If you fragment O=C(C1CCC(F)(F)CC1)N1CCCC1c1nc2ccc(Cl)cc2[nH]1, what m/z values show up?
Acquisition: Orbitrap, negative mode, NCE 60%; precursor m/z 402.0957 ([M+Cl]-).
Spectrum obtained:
m/z 220.064,1.00[C11H11ClN3-] 191.037,0.18[C10H8ClN2-] 151.006,0.12[C7H4ClN2-] 192.033,0.06[C9H7ClN3-] 203.037,0.03[C11H8ClN2-].
